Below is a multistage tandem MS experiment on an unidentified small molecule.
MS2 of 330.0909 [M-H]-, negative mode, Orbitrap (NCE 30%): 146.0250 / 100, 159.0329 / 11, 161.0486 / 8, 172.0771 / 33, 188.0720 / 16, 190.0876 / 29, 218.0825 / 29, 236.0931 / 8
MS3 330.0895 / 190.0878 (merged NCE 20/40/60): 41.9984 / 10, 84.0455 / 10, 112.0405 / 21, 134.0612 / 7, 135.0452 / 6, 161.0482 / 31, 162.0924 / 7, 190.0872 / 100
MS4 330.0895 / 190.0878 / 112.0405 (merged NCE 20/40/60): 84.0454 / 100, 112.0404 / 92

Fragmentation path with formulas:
C18H17ClNO3-, minus C7H5ClO gives C11H12NO2-
Q: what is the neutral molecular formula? C18H18ClNO3
Predicted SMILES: CCC(CO)NC(=O)c1ccccc1C(=O)c1ccc(Cl)cc1
